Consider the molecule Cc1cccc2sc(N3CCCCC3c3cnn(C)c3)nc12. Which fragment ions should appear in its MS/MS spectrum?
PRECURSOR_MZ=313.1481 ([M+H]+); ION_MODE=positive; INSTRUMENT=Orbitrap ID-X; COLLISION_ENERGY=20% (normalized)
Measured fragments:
{231.0949, 100} C13H15N2S+ / {313.1481, 88} C17H21N4S+ / {149.1073, 47} C9H13N2+ / {165.0481, 7} C8H9N2S+
